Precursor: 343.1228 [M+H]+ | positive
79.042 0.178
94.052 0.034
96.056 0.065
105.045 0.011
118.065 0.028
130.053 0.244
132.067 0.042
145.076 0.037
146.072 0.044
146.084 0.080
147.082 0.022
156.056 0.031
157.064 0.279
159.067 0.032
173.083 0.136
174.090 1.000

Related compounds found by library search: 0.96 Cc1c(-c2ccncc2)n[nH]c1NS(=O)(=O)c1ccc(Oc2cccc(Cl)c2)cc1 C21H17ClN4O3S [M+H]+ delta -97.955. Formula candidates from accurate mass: C17H18N4O2S (+1.4 ppm), C10H21ClFN6O2P (+5.6 ppm), C12H16F2N8S (-9.2 ppm), C14H19F5N2S (-9.9 ppm); 78 CHNOPSFCl formulas within 10 ppm. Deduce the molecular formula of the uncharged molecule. C17H18N4O2S. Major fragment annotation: 173.083 C9H9N4+; 159.067 C8H7N4+; 156.056 C9H6N3+; 146.072 C8H8N3+; 96.056 C4H6N3+; 79.042 C5H5N+. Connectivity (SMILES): Cc1ccc(C)cc1S(=O)(=O)Nc1[nH]nc(-c2ccncc2)c1C. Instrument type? Bruker timsTOF Pro 2. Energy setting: 40 eV. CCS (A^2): 185.9.
